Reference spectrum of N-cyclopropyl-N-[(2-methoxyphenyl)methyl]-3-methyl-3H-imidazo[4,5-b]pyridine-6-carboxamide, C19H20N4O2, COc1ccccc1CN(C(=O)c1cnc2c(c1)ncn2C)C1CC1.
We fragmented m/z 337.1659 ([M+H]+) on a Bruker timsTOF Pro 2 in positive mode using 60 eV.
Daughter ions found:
STRONG, > 30 %: 133.064 [C9H9O+]
MEDIUM, 5–30 %: 132.056 [C7H6N3+]; 91.055 [C7H7+]; 201.078 [C10H9N4O+]; 160.088; 105.045; 147.079 [C10H11O+]; 106.053
WEAK, ≤ 5 %: 146.072; 160.052 [C8H6N3O+]; 92.038; 188.083; 173.083 [C9H9N4+]; 159.067 [C8H7N4+]; 158.060 [C10H8NO+]; 187.063 [C9H7N4O+]; 215.093 [C11H11N4O+]
CCS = 186.7
